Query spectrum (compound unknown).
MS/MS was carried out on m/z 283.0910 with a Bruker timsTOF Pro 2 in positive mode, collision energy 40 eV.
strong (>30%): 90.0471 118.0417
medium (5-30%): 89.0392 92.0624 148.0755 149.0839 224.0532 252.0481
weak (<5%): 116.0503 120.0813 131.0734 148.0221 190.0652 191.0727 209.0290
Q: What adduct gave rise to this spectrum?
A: [M+H]+
Q: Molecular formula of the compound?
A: C16H14N2OS
Q: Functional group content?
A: amide, nitrile, thioether, benzene ring
Q: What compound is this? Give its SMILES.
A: CNC(=O)c1cccc(CSc2cccc(C#N)c2)c1
